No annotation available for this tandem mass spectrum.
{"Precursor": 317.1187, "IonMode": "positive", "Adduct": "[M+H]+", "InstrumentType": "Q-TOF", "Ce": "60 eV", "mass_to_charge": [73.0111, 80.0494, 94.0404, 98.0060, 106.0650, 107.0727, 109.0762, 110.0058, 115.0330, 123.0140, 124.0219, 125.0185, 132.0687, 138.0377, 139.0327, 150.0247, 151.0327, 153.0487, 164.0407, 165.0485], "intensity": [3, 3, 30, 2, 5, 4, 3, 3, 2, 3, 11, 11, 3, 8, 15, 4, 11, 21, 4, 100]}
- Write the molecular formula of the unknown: C14H16N6OS
- Connectivity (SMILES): Cc1cn2c(CN(C)C(=O)c3nccnc3N)c(C)nc2s1
- Compound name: 3-amino-N-({2,6-dimethylimidazo[2,1-b][1,3]thiazol-5-yl}methyl)-N-methylpyrazine-2-carboxamide
